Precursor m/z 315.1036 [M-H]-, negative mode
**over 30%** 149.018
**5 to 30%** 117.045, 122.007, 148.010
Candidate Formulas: C14H16N6OS (+0.8 ppm), C12H22ClFO6 (+6.3 ppm), C8H16ClF3N8 (-9.4 ppm); 58 CHNOPSFCl formulas within 10 ppm
Formula: C14H16N6OS
Fragments: 149.018 C7H5N2S-, 148.010 C7H4N2S-
Smiles: CC(C)n1cnnc1CNC(=O)Nc1nc2ccccc2s1
Instrument: Bruker timsTOF Pro 2
Collision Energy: 60 eV
Ccs: 173.8
